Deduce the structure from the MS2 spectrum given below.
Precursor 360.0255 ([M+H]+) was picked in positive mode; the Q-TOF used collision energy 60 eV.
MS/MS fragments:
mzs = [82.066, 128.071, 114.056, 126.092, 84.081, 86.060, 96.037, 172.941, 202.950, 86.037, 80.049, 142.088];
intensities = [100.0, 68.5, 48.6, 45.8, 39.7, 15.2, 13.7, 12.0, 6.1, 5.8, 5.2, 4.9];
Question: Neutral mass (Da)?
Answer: 359.0168
Question: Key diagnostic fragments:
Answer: 84.081 = tetrahydropyridinium (piperidine type)
Question: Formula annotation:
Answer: C14H15BrFNO4
Question: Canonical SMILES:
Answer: C1CN(C(=O)COc2ccc(Br)cc2F)CCC1C(=O)O
